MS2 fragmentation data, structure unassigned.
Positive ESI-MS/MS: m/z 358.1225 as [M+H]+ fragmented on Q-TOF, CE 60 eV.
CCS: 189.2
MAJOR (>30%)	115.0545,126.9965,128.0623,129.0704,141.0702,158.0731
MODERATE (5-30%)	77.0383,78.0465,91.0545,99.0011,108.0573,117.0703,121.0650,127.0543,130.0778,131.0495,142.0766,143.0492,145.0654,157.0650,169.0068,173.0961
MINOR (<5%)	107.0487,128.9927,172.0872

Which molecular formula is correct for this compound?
C18H19N3O3S
SMILES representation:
COc1ccc(C2=CCN(C(=O)c3csc(NC(C)=O)n3)CC2)cc1
